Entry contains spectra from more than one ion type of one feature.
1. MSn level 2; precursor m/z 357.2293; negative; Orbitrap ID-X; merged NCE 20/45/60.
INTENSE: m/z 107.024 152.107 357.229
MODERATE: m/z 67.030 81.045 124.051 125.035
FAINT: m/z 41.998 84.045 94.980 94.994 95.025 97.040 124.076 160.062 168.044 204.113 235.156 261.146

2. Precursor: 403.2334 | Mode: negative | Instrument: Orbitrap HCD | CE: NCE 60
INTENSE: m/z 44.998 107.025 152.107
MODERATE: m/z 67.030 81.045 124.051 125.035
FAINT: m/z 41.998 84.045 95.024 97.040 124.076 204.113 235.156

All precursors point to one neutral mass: 358.2366 from 357.2293 as [M-H]-; 358.2352 from 403.2334 as [M+HCOO]-.
1. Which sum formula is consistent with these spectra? C20H30N4O2
2. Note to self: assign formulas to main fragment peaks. from the [M-H]- precursor, 152.107 C9H14NO-, 124.051 C5H6N3O-, 107.024 C5H3N2O-, 81.045 C4H5N2-, 67.030 C3H3N2-
3. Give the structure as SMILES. CN(C(=O)C1CC2(CCC2)C1)C1CCCN(C(=O)Cc2ccn[nH]2)CC1
